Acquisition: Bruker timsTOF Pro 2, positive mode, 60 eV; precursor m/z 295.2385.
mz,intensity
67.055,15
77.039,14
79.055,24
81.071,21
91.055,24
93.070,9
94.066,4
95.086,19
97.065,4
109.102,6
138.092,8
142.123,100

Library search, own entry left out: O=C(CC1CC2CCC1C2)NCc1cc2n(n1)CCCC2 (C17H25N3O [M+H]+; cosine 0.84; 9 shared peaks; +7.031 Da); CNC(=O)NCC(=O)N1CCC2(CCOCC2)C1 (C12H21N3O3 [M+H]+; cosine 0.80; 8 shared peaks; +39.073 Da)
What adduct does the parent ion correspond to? [M+H]+
What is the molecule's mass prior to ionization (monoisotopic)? 294.2307
Formulas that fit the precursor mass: C17H30N2O2 (+1.7 ppm), C14H31FN2O3 (-2.2 ppm), C12H31ClN6 (+4.6 ppm), C10H27FN8O (+6.9 ppm), C15H29F3N2 (+10.0 ppm); 6 CHNOPSFCl formulas within 10 ppm
Based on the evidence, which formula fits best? C17H30N2O2
Proposed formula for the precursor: C17H31N2O2+
Contained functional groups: amide; primary amine; pyrrolidine
Candidate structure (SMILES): NC1CCCCCCC1C(=O)N1CCC2(CCOCC2)C1
Best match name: 2-{8-oxa-2-azaspiro[4.5]decane-2-carbonyl}cyclooctan-1-amine
